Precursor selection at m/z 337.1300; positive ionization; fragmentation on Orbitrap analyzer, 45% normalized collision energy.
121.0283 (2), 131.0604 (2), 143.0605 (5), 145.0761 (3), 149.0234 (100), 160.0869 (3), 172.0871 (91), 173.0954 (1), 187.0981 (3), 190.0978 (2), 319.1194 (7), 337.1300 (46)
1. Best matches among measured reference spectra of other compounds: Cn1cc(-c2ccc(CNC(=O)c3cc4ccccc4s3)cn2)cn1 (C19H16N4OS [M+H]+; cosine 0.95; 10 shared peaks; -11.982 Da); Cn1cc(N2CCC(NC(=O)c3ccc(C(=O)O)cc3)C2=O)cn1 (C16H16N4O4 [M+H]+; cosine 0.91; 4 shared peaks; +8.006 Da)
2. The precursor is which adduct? [M+H]+
3. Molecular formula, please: C18H16N4O3
4. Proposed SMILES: c12ccc(C(=O)NCc3ccc(-c4cnn(C)c4)nc3)cc1OCO2
